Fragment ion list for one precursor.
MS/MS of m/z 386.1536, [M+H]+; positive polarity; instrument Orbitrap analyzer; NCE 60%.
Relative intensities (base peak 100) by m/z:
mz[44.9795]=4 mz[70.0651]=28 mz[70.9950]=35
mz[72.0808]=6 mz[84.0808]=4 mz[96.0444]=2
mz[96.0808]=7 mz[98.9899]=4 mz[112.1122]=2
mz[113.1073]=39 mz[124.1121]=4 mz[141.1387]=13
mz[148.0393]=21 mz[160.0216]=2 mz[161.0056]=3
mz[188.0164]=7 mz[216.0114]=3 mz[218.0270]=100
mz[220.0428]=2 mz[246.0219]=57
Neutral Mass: 385.1460
Precursor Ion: C20H24N3O3S+
Fragments: 246.0219 C12H8NO3S+, 218.0270 C11H8NO2S+, 141.1387 C8H17N2+, 113.1073 C6H13N2+, 70.0651 C4H8N+
Diagnostic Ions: 70.0651 = pyrrolinium (proline/pyrrolidine immonium)
Formula: C20H23N3O3S
Rdbe: 11
Groups: amide, tertiary amine, benzene ring, pyrrolidine, thiazole
Smiles: O=C(Cc1csc(-c2ccc3c(c2)OCO3)n1)N1CCC(N2CCCC2)C1
